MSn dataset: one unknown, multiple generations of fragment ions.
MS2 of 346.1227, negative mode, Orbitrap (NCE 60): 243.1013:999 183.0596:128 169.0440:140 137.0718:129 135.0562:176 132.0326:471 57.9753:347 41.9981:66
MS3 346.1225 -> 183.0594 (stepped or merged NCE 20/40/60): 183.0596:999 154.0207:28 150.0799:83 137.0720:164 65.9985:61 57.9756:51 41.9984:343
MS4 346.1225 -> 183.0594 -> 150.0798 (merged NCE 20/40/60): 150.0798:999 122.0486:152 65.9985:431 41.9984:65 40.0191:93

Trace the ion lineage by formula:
C17H20N3O3S- -(C9H9NO2)-> C8H11N2OS- -(HS)-> C8H10N2O-
{"adduct": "[M-H]-", "formula": "C17H21N3O3S", "smiles": "C(C)Oc1ccc(NC(=O)CSc2nc(=O)cc(CCC)[nH]2)cc1"}
